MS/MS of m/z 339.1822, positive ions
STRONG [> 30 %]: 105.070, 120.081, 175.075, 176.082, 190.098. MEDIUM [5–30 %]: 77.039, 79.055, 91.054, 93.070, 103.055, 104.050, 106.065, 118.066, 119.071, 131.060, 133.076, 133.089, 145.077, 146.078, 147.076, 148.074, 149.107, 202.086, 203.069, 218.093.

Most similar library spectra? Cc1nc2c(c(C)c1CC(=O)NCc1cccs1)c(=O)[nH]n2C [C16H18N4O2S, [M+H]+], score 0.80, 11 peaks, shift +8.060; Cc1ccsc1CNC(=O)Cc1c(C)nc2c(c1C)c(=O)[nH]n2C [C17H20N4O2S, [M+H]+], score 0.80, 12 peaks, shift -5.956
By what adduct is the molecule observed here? [M+H]+
Candidate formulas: C19H22N4O2 (+1.9 ppm), C16H26ClF3N2 (+3.7 ppm), C12H27FN6S2 (+7.9 ppm), C13H27ClN4O4 (+8.4 ppm); 39 CHNOPSFCl formulas within 10 ppm
Deduce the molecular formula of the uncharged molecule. C19H22N4O2
Assign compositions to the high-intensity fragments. 190.098 C10H12N3O+; 176.082 C9H10N3O+; 120.081 C8H10N+; 105.070 C8H9+; 77.039 C6H5+
Which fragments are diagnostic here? 77.039 = phenyl
Proposed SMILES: Cc1nc2c(c(C)c1CC(=O)NC(C)c1ccccc1)c(=O)[nH]n2C
MS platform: Bruker timsTOF Pro 2
Which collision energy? 60 eV
CCS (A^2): 186.4
